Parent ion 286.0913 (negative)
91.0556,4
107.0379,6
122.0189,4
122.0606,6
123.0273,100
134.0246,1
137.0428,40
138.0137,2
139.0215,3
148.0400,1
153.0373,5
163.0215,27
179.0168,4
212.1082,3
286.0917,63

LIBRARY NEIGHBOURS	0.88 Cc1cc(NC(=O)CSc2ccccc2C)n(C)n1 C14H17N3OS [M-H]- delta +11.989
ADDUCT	[M-H]-
FORMULA	C16H17NO2S
PRECURSOR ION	C16H16NO2S-
NAME	N-(3-methoxyphenyl)-2-[(4-methylphenyl)sulfanyl]acetamide
SMILES	COc1cccc(NC(=O)CSc2ccc(C)cc2)c1
INSTRUMENT	Bruker timsTOF Pro 2
COLLISION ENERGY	20/40/60 eV combined
CCS	174.1
